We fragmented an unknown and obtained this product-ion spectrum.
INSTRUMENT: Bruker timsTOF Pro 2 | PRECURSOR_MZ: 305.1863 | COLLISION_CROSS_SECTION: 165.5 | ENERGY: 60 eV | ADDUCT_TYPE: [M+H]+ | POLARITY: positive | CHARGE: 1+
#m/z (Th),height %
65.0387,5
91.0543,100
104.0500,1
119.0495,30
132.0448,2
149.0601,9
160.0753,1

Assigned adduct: [M+H]+. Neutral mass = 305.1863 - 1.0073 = 304.1790 Da.
Mass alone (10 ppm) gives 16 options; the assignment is C17H24N2O3, error +1.1 ppm, RDBE 7.
Identify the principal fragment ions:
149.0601 C9H9O2+, loss of C8H16N2O
119.0495 C8H7O+, loss of C9H18N2O2
91.0543 C7H7+, loss of C10H18N2O3; benzyl/tropylium
65.0387 C5H5+, loss of C12H20N2O3
The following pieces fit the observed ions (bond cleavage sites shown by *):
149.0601 *C(=O)c1ccccc1COC
119.0495 *c1ccccc1COC
91.0543 *Cc1ccccc1*
The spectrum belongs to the C17H24N2O3 compound C(=O)(c1ccccc1COC)N1CCN(C2CCOC2)CC1.
